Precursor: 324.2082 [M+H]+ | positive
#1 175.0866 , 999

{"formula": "C20H25N3O", "groups": "secondary amine, benzene ring, imidazole", "smiles": "CC(CCc1ccccc1)NCc1ccc2c(c1)n(C)c(=O)n2C", "instrument": "Orbitrap ID-X", "collision_energy": "NCE 15%"}
